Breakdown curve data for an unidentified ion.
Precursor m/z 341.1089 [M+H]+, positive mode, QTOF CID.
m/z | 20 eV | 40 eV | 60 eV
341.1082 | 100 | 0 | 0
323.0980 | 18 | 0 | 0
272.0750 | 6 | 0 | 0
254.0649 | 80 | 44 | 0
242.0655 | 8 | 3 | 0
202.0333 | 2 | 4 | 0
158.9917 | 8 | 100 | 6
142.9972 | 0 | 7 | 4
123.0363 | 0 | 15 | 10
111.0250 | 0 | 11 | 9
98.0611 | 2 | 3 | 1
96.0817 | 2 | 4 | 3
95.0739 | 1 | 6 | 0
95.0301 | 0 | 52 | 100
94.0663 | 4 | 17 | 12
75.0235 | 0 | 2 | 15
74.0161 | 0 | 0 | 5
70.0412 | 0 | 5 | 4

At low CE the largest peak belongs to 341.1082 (C14H18FN4O3S+); by high CE, 95.0301 (C6H4F+) is largest.
{"formula": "C14H17FN4O3S", "smiles": "O=S(=O)(c1ccccc1F)N1CCCC(O)(Cn2ccnn2)C1"}
